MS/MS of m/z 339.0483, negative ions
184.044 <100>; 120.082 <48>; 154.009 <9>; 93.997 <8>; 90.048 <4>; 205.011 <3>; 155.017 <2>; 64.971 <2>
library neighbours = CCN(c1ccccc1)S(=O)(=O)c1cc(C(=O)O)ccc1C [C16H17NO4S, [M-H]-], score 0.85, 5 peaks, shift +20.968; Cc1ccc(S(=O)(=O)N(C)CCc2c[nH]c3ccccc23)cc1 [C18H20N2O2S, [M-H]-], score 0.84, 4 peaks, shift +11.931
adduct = [M-H]-
neutral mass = 340.0551
candidate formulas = C14H16N2O4S2 (+1.3 ppm), C16H15Cl2FN2O (+3.0 ppm), C10H17Cl2F3N2O3 (-3.7 ppm), C13H11F2N4O3P (+5.6 ppm); 119 CHNOPSFCl formulas within 10 ppm
formula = C14H16N2O4S2
name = 2-methyl-4-{methyl[(2-methyl-1,3-thiazol-5-yl)methyl]sulfamoyl}benzoic acid
smiles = c1cc(C(=O)O)c(C)cc1S(=O)(=O)N(C)Cc1cnc(C)s1
instrument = Bruker timsTOF Pro 2
collision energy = 40 eV
ccs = 174.2
